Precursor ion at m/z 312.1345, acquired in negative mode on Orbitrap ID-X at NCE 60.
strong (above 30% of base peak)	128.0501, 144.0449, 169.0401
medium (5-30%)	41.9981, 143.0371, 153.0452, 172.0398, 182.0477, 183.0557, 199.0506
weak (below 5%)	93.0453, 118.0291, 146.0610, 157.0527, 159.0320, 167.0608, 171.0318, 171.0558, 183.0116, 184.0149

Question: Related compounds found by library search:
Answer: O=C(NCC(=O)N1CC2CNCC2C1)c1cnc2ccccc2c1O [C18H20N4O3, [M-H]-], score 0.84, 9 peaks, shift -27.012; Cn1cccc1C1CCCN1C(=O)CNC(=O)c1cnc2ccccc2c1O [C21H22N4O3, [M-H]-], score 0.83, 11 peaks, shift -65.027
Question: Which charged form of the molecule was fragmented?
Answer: [M-H]-
Question: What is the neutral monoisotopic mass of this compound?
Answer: 313.1426
Question: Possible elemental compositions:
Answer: C12H20ClN7O (0.0 ppm), C14H23ClF3NO (-0.8 ppm), C12H28ClN3S2 (+1.5 ppm), C10H16FN9O2 (+2.2 ppm), C17H19N3O3 (-2.8 ppm); 17 CHNOPSFCl formulas within 5 ppm
Question: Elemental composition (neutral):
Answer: C17H19N3O3
Question: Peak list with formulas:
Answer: 169.0401 C10H5N2O-; 144.0449 C9H6NO-; 128.0501 C9H6N-
Question: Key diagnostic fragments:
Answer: 41.9981 = cyanate
Question: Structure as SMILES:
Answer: CC1CCN(C(=O)CNC(=O)c2c[nH]c3ccccc3c2=O)C1
